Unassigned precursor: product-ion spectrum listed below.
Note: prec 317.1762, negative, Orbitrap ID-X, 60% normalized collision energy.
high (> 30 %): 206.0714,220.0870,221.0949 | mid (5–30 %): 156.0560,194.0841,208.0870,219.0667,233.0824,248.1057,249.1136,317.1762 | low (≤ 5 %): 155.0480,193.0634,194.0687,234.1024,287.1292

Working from [M-H]-: M = 317.1762 + 1.0073 = 318.1835 Da.
Against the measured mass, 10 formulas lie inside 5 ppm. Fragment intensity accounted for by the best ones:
C10H20F2N10 -1.8 ppm, 74%
C12H23F5N4 -2.6 ppm, 68%
C20H22N4 -3.0 ppm, 98%
The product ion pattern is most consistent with C20H22N4 (mass error -3.0 ppm, RDBE 12).
Fragments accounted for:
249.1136 C15H13N4-, loss of C5H8
248.1057 C15H12N4-, loss of C5H9
233.0824 C14H9N4-, loss of C6H12
221.0949 C14H11N3-, loss of C6H10N
220.0870 C14H10N3-, loss of C6H11N
208.0870 C13H10N3-, loss of C7H11N
206.0714 C13H8N3-, loss of C7H13N
Assigned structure CCCc1cc(NC2CCCC2)n2c(nc3ccccc32)c1C#N; molecular formula C20H22N4.
